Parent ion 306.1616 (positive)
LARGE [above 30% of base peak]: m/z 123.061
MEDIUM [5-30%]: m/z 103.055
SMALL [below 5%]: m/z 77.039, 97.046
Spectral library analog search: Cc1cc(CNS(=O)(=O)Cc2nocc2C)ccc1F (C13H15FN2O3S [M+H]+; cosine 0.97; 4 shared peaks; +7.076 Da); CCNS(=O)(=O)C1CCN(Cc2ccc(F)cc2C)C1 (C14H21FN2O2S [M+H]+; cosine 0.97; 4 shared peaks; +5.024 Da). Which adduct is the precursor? [M+H]+. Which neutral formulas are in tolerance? C7H22F2N7O2P (+0.8 ppm), C18H24ClNO (-1.0 ppm), C16H20FN3O2 (+1.2 ppm), C10H22F3N3O4 (-6.3 ppm); 20 CHNOPSFCl formulas within 10 ppm. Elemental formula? C16H20FN3O2. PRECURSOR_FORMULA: C16H21FN3O2+. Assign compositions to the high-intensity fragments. 123.061 C8H8F+. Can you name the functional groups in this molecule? alcohol, tertiary amine, benzene ring, pyrrolidine, pyrazole, aryl fluoride. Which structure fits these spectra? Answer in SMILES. Cc1cc(CN2CC(O)C(Oc3cnn(C)c3)C2)ccc1F. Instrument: Bruker timsTOF Pro 2. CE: 40 eV. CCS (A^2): 176.0.
